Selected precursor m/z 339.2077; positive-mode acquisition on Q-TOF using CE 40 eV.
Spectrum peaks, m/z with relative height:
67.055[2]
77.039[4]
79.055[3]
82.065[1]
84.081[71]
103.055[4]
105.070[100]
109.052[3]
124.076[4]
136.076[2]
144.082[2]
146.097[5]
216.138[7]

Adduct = [M+H]+
Precursor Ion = C21H27N2O2+
Diagnostic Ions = 84.081 = tetrahydropyridinium (piperidine type); 77.039 = phenyl
Formula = C21H26N2O2
Smiles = COc1ccccc1NC1CCN(C(=O)C(C)c2ccccc2)CC1
Name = 1-{4-[(2-methoxyphenyl)amino]piperidin-1-yl}-2-phenylpropan-1-one
